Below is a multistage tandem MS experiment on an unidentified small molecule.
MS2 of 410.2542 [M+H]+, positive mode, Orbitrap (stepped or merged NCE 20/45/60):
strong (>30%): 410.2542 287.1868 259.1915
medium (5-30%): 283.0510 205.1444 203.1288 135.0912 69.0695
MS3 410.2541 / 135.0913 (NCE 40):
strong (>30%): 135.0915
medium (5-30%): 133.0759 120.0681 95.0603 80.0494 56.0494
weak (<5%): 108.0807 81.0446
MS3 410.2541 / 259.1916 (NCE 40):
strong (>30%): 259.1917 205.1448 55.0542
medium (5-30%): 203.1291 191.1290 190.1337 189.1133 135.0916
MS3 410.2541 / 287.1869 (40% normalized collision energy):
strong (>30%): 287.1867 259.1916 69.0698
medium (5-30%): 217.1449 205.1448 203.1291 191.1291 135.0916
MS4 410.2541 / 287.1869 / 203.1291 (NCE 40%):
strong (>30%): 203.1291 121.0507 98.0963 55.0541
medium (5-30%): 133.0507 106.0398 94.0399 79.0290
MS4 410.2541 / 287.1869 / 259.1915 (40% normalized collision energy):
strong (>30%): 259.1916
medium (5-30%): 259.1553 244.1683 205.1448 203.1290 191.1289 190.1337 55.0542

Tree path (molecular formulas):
C23H32N5O2+, minus C8H9NO2 gives C15H23N4+
C23H32N5O2+, minus C7H9NO gives C16H23N4O+, minus C5H8O gives C11H15N4+
C23H32N5O2+, minus C7H9NO gives C16H23N4O+, minus CO gives C15H23N4+
Question: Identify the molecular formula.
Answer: C23H31N5O2
Question: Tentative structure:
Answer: COc1ccccc1NC(=O)C1CCN(c2cnc(N3CCCCCC3)nc2)CC1
Question: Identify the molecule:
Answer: 1-[2-(AZEPAN-1-YL)PYRIMIDIN-5-YL]-N-(2-METHOXYPHENYL)PIPERIDINE-4-CARBOXAMIDE
